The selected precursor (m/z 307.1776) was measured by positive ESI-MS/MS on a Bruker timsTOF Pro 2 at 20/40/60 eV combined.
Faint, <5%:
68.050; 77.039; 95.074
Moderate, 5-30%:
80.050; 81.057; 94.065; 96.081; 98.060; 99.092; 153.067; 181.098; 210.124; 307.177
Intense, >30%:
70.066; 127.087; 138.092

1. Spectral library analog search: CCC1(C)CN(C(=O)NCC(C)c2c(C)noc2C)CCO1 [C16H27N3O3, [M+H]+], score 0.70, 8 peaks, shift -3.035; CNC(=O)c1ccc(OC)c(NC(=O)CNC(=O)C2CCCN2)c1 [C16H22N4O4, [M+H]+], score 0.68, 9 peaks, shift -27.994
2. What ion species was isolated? [M+H]+
3. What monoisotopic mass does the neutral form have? 306.1692
4. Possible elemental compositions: C12H23FN4O4 (0.0 ppm), C15H22N4O3 (+3.7 ppm), C12H23F5N2O (-8.9 ppm); 17 CHNOPSFCl formulas within 10 ppm
5. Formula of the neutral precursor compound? C15H22N4O3
6. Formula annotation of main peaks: 210.124 C10H16N3O2+; 181.098 C9H13N2O2+; 138.092 C8H12NO+; 127.087 C6H11N2O+; 96.081 C6H10N+; 81.057 C5H7N+; 80.050 C5H6N+; 70.066 C4H8N+
7. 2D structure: CCC(NC(=O)N1CC(=O)N(C2CC2)C1)c1c(C)noc1C
8. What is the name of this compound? 3-cyclopropyl-N-[1-(3,5-dimethyl-1,2-oxazol-4-yl)propyl]-4-oxoimidazolidine-1-carboxamide
